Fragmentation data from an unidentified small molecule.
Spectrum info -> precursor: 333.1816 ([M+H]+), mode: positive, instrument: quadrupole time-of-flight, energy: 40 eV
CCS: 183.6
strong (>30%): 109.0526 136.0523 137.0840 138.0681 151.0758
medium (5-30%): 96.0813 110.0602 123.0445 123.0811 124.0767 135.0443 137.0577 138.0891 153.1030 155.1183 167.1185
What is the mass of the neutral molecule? 332.1736
Give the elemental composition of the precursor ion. C18H25N2O4+
Which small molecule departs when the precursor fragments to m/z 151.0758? C9H14N2O2
Formula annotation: C18H24N2O4
Sum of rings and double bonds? 8
Which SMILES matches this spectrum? COc1cc(C)ccc1OCC(=O)N1CCCC2C(=O)N(C)CC21
